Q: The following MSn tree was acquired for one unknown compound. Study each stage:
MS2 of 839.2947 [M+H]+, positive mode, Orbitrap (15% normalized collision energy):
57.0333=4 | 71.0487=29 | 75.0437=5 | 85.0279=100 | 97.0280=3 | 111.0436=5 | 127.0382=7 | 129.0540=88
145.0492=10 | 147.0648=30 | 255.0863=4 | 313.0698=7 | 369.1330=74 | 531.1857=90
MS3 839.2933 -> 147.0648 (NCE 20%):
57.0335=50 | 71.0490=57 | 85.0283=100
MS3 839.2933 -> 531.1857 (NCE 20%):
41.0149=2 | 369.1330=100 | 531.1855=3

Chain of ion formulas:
C39H51O20+ -(C33H40O16)-> C6H11O4+
C39H51O20+ -(C12H20O9)-> C27H31O11+
1. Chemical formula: C39H50O20
2. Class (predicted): Flavonoids / Flavonoid glycosides
3. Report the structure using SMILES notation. COc1ccc(-c2oc3c(CC=C(C)C)c(OC4OC(CO)C(O)C(O)C4O)cc(O)c3c(=O)c2OC2OC(C)C(O)C(O)C2OC2OC(CO)C(O)C(O)C2O)cc1
4. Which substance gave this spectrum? Epimedin A
